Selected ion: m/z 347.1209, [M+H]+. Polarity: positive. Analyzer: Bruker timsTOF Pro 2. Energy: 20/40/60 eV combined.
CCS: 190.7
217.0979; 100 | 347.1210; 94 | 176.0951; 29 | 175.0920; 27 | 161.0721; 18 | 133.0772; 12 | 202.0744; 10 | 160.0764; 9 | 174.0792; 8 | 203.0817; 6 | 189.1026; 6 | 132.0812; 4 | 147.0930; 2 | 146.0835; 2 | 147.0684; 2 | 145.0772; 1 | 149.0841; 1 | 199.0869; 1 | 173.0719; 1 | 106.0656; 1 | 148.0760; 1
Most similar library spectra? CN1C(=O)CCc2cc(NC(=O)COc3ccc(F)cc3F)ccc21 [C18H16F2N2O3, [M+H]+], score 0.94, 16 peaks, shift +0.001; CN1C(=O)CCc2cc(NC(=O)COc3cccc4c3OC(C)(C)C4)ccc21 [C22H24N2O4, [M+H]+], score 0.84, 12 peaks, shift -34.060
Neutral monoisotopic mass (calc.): 346.1129
Formula: C18H16F2N2O3
Exercise: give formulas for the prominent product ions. 203.0817 C11H11N2O2+; 189.1026 C11H13N2O+; 174.0792 C10H10N2O+
Which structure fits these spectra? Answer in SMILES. Fc1cc(OCC(=O)Nc2ccc3c(c2)CCC(=O)N3C)ccc1F
